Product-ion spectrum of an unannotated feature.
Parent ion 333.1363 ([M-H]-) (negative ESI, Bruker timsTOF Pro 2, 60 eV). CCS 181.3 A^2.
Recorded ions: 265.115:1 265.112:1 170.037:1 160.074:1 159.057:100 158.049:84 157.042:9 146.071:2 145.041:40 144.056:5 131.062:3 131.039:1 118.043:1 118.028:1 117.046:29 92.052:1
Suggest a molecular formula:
C19H18N4O2
Structure, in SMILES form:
c1cccc2c(=O)[nH]c(CN3c4ccccc4NC(=O)CC3C)nc12
Putative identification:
4-methyl-5-[(4-oxo-3,4-dihydroquinazolin-2-yl)methyl]-2,3,4,5-tetrahydro-1H-1,5-benzodiazepin-2-one
